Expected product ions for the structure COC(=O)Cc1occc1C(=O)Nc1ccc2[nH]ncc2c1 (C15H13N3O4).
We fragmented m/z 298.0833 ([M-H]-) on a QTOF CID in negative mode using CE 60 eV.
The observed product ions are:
78.012:9 79.019:100[C5H3O-] 95.014:29[C5H3O2-] 102.035:8[C7H4N-] 105.022:48[C6H3NO-] 107.014:39[C6H3O2-] 114.034:6 115.029:8[C7H3N2-] 124.015:10 130.040:8[C7H4N3-] 132.057:6[C7H6N3-] 142.041:24[C8H4N3-] 156.057:3 158.036:62[C8H4N3O-] 164.048:4 168.057:4 180.056:6[C11H6N3-] 181.060:9 192.054:4 209.057:3
CCS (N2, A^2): 168.1
